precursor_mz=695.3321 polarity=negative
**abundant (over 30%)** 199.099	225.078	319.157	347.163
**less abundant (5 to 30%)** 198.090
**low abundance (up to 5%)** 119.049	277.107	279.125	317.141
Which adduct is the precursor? [2M-H]-
Formula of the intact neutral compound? C19H20N6O
Annotated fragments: 347.163 C19H19N6O-, 319.157 C19H19N4O-, 279.125 C16H15N4O-, 225.078 C12H9N4O-, 199.099 C11H11N4-
Inferred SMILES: C#CCCC1(CCC(=O)Nc2cccc(-c3nc(C4CC4)n[nH]3)c2)N=N1
Instrument: Bruker timsTOF Pro 2
Energy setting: 40 eV
Collision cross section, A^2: 268.1
